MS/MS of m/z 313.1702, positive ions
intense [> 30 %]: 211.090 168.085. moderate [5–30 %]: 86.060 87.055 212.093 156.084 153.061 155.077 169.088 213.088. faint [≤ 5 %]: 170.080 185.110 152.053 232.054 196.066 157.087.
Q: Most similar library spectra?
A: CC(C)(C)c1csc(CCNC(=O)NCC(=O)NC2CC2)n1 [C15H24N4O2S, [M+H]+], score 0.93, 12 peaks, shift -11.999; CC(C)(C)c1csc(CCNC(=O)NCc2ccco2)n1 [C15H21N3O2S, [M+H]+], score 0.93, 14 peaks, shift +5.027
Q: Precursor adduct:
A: [M+H]+
Q: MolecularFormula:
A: C14H24N4O2S
Q: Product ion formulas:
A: 211.090 C10H15N2OS+, 168.085 C9H14NS+, 156.084 C8H14NS+, 87.055 C3H7N2O+, 86.060 C4H8NO+
Q: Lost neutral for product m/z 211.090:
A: C4H10N2O
Q: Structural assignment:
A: CC(=O)NCCNC(=O)NCCc1nc(C(C)(C)C)cs1
Q: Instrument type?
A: Bruker timsTOF Pro 2
Q: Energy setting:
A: 40 eV
Q: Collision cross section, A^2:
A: 175.9
